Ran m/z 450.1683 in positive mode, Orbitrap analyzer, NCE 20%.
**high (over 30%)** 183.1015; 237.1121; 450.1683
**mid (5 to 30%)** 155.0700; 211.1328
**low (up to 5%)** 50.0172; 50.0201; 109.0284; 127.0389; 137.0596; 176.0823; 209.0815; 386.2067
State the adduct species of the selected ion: [M+H]+
Which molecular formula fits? C21H27N3O6S
2D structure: c12cc(NC(=O)c3cc(OCC)c(OCC)c(OCC)c3)ccc1N(C)S(=O)(=O)N2C
